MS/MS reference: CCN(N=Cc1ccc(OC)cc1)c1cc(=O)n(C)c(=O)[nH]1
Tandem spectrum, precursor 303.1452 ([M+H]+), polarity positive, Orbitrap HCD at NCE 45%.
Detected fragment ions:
mass|rel. int.|assignment
68.0127|4|
96.0439|8|
99.0548|3|C4H7N2O+
121.0643|5|
125.0592|3|
134.0596|27|C8H8NO+
135.0550|4|
135.0674|10|
136.0752|5|C8H10NO+
154.0606|100|C6H8N3O2+
168.0764|7|C7H10N3O2+
170.0920|19|C7H12N3O2+
